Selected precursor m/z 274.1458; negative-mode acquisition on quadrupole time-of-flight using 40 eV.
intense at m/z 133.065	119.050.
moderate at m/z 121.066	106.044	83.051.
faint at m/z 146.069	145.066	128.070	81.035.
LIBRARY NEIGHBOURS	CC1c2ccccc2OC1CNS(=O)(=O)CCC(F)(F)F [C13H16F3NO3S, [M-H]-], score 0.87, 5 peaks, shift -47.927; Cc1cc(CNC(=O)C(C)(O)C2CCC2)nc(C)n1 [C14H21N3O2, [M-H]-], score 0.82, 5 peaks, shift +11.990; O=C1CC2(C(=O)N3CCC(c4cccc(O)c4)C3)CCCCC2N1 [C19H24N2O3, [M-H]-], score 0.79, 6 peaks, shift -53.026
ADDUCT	[M-H]-
NEUTRAL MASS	275.1521
FORMULA	C16H21NO3
FRAGMENTS	133.065 C9H9O-, 121.066 C8H9O-, 119.050 C8H7O-
GROUPS	amide, alcohol, benzene ring
SMILES	CC(NC(=O)C1(O)CCCC1)C1COc2ccccc21
NAME	N-[1-(2,3-dihydro-1-benzofuran-3-yl)ethyl]-1-hydroxycyclopentane-1-carboxamide
